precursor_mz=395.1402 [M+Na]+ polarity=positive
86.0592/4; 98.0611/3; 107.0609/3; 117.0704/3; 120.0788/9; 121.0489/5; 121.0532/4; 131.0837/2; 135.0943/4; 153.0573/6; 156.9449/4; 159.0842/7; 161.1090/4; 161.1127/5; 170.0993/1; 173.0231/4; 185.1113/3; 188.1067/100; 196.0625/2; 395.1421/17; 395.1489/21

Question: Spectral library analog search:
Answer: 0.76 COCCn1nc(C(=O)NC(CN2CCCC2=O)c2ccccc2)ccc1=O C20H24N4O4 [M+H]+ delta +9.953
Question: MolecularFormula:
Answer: C20H24N2O3S
Question: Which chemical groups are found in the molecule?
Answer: lactam; sulfonamide; benzene ring
Question: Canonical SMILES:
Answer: Cc1ccc(C)c(S(=O)(=O)NC(CN2CCCC2=O)c2ccccc2)c1
Question: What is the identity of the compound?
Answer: 2,5-dimethyl-N-[2-(2-oxopyrrolidin-1-yl)-1-phenylethyl]benzene-1-sulfonamide
Question: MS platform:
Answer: Bruker timsTOF Pro 2
Question: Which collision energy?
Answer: 40 eV
Question: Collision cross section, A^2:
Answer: 192.3
